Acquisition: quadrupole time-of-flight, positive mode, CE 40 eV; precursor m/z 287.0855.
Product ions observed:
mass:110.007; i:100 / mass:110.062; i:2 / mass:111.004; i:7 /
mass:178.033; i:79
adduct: [M+H]+
neutral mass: 286.0776
precursor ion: C15H15N2O2S+
fragments: 178.033 C9H8NOS+
formula: C15H14N2O2S
rdbe: 10
groups: pyridine; thiophene
smiles: C(c1nc(-c2cccs2)oc1C)n1ccc(C)cc1=O
